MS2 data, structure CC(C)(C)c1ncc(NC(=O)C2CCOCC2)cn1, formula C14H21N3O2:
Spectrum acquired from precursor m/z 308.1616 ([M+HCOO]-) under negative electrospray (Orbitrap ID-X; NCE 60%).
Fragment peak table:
44.998 5
109.028 3
111.045 5 [C6H7O2-]
135.080 3 [C7H9N3-]
150.103 100 [C8H12N3-]
246.124 6 [C13H16N3O2-]
262.155 18 [C14H20N3O2-]
